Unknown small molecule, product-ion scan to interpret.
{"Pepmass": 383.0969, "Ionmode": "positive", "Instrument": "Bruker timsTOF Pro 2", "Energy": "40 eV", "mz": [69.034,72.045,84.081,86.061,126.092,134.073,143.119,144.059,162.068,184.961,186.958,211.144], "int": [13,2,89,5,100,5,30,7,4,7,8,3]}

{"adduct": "[M+H]+", "neutral_mass": "382.0892", "fragments": "184.961 C7H6BrO+; 143.119 C7H15N2O+; 126.092 C7H12NO+; 84.081 C5H10N+; 69.034 C4H5O+", "formula": "C17H23BrN2O3", "rdbe": "7", "smiles": "CC(=O)N1CCC(NC(=O)CCCOc2ccc(Br)cc2)CC1"}
